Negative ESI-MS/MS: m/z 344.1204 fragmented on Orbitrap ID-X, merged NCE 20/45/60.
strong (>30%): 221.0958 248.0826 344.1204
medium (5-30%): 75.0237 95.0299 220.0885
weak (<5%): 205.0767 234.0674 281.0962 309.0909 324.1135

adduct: [M-H]-
formula: C21H16FN3O
precursor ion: C21H15FN3O-
fragments: 248.0826 C15H10N3O-; 221.0958 C14H11N3-; 220.0885 C14H10N3-; 95.0299 C6H4F-; 75.0237 C6H3-
groups: amide, benzene ring, imidazole, aryl fluoride
smiles: Cc1cc(-c2nc3ccccc3[nH]2)ccc1NC(=O)c1ccccc1F
